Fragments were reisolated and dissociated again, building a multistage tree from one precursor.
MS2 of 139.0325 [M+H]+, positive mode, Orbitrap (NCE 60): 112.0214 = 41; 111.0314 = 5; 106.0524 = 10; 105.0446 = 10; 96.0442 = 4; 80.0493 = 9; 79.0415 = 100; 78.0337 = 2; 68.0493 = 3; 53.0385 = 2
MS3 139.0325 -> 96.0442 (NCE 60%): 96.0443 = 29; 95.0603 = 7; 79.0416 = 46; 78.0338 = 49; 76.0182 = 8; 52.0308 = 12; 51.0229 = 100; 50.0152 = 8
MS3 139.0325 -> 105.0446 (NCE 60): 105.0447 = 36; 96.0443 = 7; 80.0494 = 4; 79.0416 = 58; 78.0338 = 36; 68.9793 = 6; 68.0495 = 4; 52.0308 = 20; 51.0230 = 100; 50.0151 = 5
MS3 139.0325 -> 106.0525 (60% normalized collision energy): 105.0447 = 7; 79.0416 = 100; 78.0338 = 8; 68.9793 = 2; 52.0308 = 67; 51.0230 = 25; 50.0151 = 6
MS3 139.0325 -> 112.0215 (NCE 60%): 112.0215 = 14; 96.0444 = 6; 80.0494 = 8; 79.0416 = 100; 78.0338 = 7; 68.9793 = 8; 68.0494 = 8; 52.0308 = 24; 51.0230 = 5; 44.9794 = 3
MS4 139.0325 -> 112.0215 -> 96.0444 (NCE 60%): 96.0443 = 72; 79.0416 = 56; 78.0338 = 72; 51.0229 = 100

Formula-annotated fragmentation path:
C6H7N2S+ -(H2S)-> C6H5N2+
C6H7N2S+ -(HS)-> C6H6N2+
C6H7N2S+ -(CHN)-> C5H6NS+
Formula: C6H6N2S
Class: Pyridines and derivatives
Smiles: NC(=S)c1ccncc1
Name: Thioisonicotinamide
